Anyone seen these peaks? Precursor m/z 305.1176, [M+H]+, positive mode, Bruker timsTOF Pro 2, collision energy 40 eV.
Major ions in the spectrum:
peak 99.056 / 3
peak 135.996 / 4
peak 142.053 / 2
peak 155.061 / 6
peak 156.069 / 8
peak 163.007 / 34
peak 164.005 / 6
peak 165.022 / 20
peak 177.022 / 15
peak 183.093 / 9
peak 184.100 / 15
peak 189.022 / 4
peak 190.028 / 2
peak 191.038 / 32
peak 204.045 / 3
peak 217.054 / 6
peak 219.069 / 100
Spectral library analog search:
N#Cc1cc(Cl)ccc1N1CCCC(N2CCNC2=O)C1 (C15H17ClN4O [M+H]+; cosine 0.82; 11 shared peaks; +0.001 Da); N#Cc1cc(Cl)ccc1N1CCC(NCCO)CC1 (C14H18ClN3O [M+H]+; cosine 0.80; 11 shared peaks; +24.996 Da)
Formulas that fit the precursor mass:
C12H20N2O5S (+3.4 ppm), C15H17ClN4O (+4.1 ppm), C10H22FO7P (+5.3 ppm); 50 CHNOPSFCl formulas within 10 ppm
Which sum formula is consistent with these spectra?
C15H17ClN4O
Major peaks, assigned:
219.069 C12H12ClN2+, 191.038 C10H8ClN2+, 163.007 C8H4ClN2+
Write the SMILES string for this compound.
N#Cc1ccc(N2CCCC(N3CCNC3=O)C2)cc1Cl
